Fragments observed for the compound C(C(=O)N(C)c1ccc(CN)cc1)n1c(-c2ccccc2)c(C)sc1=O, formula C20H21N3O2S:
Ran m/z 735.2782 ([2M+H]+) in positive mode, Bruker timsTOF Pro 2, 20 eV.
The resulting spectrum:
intense (over 30%) | 351.1165, 368.1429
faint (up to 5%) | 120.0794
CCS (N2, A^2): 275.3
